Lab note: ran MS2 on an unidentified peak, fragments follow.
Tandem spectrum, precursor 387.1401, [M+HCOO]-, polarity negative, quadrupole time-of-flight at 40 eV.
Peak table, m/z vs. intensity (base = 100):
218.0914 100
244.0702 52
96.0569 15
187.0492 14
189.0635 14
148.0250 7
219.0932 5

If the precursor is [M+HCOO]-, then M = 387.1401 - 44.9982 = 342.1419 Da.
64 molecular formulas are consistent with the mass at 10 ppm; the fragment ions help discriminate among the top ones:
C10H23ClN6O5 +0.2 ppm, 100%
C14H17F3N6O +0.9 ppm, 97%
C17H16F2N6 +4.2 ppm, 100%
C16H18N6O3 -6.3 ppm, 100%
Although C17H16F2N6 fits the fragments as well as C14H17F3N6O does, the formula is C14H17F3N6O (+0.9 ppm, RDBE 8).
Annotated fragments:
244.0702 C10H9F3N3O-, loss of C5H9N3O2
218.0914 C9H11F3N3-, loss of C6H7N3O3
189.0635 C8H8F3N2-, loss of C7H10N4O3
187.0492 C8H6F3N2-, loss of C7H12N4O3
96.0569 C4H6N3-, loss of C11H12F3N3O3
Possible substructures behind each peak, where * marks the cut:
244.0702 *C(=O)NCC1CCc2nc(C(F)(F)F)cn2C1
218.0914 *NCC1CCc2nc(C(F)(F)F)cn2C1
189.0635 *C1CCc2nc(C(F)(F)F)cn2C1
187.0492 *C1CCc2nc(C(F)(F)F)cn2C1
Taken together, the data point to Cn1cc(NC(=O)NCC2CCc3nc(C(F)(F)F)cn3C2)cn1 (C14H17F3N6O).
